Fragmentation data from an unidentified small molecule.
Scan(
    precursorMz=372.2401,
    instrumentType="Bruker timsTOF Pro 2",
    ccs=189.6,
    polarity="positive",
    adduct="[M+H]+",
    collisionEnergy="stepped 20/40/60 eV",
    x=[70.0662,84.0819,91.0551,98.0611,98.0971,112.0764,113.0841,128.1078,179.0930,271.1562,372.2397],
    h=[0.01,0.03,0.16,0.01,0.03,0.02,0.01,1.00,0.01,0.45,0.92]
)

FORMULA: C20H29N5O2
GROUPS: tertiary amine; benzene ring; morpholine
SMILES: CC1CN(CCN2CCOCC2c2ncn(Cc3ccccc3)n2)CCO1
